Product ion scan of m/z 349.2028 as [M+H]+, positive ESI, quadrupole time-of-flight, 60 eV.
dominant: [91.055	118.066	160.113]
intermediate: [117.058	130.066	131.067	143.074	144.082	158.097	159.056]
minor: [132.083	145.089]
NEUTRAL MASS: 348.1950
PRECURSOR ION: C21H25N4O+
FRAGMENTS: 160.113 C11H14N+; 159.056 C9H7N2O+; 158.097 C11H12N+; 144.082 C10H10N+; 130.066 C9H8N+; 118.066 C8H8N+; 117.058 C8H7N+; 91.055 C7H7+
DIAGNOSTIC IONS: 91.055 = benzyl/tropylium
FORMULA: C21H24N4O
RDBE: 12
GROUPS: amide; aniline nitrogen; benzene ring; pyridine; pyrrolidine; imidazole
NAME: N,7-dimethyl-N-{[2-(pyrrolidin-1-yl)phenyl]methyl}imidazo[1,2-a]pyridine-2-carboxamide
SMILES: Cc1ccn2cc(C(=O)N(C)Cc3ccccc3N3CCCC3)nc2c1
